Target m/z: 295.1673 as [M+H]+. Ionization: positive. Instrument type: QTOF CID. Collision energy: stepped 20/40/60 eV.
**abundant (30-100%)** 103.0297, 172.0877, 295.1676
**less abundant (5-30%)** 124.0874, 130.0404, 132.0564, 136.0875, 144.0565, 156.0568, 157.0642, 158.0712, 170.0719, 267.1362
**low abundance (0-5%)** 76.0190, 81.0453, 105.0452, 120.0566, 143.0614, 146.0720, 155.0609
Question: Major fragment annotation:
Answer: 172.0877 C10H10N3+, 157.0642 C9H7N3+, 103.0297 C6H3N2+
Question: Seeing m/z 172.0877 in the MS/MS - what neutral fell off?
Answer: C6H9N3
Question: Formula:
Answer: C16H18N6
Question: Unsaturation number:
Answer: 11
Question: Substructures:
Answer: tertiary amine; aniline nitrogen; nitrile; pyridine; pyrrolidine; pyrimidine
Question: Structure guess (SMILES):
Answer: CN(Cc1ncccn1)C1CCN(c2ccc(C#N)cn2)C1
